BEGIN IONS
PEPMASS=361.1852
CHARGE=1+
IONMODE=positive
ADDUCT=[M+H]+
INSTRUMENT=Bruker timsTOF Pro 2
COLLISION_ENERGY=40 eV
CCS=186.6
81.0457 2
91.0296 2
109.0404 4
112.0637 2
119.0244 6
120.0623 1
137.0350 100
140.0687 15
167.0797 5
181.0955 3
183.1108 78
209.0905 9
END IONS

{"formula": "C16H23F3N4O2", "smiles": "CC(C)Oc1ncccc1NC(=O)N1CCN(C(C)C(F)(F)F)CC1"}
